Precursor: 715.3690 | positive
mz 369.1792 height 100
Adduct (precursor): [2M+Na]+. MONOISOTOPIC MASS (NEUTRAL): 346.1893. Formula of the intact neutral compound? C19H26N2O4. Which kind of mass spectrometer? Bruker timsTOF Pro 2. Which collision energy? 20/40/60 eV combined. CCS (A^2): 271.6.
